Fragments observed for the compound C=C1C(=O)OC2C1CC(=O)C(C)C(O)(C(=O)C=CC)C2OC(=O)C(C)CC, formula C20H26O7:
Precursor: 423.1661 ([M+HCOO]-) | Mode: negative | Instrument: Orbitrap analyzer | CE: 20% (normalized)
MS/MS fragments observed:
{"mass": [44.9978,101.0605,139.0400,163.0762,187.1123,193.0504,213.0907,231.1017,257.0805,275.0909],
 "height": [30,70,11,54,51,16,16,100,15,62],
 "assignment": ["CHO2-","C5H9O2-","C7H7O3-","C10H11O2-","C13H15O-","C10H9O4-","C14H13O2-","C14H15O3-","C15H13O4-","C15H15O5-"]}
